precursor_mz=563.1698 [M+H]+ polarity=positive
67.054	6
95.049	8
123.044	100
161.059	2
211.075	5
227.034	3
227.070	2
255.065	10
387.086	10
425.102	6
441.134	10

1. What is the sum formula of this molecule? C34H26O8
2. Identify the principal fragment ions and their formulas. 441.134 C27H21O6+, 387.086 C23H15O6+, 255.065 C15H11O4+, 123.044 C7H7O2+, 95.049 C6H7O+
3. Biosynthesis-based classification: Shikimates and Phenylpropanoids; Isoflavonoids
4. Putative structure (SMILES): Oc1ccc2c(c1)OC1(c3ccc(O)cc3O)Oc3cc(-c4cc5ccc(O)cc5o4)cc(O)c3C3C=C(C)CC2C31
5. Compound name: Albanol A
6. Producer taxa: Morus alba, Morus lhou, Sorocea bonplandii, Sorocea hilarii and others
7. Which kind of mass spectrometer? Orbitrap ID-X
8. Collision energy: NCE 60%
